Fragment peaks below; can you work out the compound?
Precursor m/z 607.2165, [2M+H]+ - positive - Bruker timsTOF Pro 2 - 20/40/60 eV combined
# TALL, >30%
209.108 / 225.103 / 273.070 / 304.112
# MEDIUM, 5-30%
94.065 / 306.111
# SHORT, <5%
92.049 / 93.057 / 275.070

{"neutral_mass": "303.1041", "precursor_ion": "C30H35N6O4S2+", "fragments": "209.108 C14H13N2+, 94.065 C6H8N+, 92.049 C6H6N+", "formula": "C15H17N3O2S", "rdbe": "9", "groups": "aniline nitrogen, sulfonamide, benzene ring, pyridine", "smiles": "CNS(=O)(=O)c1ccc2c(c1)CCN2Cc1cccnc1"}
